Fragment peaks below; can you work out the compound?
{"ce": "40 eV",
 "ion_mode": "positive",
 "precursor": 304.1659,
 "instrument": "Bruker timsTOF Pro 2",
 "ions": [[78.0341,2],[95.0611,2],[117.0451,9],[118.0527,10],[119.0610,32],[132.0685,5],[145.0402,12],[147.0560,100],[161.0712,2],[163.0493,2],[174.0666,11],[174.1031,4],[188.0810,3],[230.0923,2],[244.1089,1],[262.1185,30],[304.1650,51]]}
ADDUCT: [M+H]+
FORMULA: C16H21N3O3
SMILES: CC(C)OCC1CN(C(=O)c2ccc3nccn3c2)CCO1
